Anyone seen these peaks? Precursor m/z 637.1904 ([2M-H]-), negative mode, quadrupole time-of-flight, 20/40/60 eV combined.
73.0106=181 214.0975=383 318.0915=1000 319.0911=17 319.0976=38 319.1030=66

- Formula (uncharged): C15H17N3O3S
- Which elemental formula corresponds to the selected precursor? C30H33N6O6S2-
- Identify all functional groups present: carboxylic acid, amide, thioether, pyridine, imidazole
- Structure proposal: Cc1cccc2nc(C(=O)N3CCSCC3CC(=O)O)cn12
